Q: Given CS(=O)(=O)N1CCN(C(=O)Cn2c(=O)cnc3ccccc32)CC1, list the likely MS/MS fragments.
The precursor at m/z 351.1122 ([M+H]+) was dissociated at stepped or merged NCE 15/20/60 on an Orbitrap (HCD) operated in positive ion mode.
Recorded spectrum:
Product m/z = 104.0492 131.0602 159.0551 165.0691 187.0499
rel_int = 3 94 9 6 100
ann = - [C8H7N2+] [C9H7N2O+] [C5H13N2O2S+] [C10H7N2O2+]
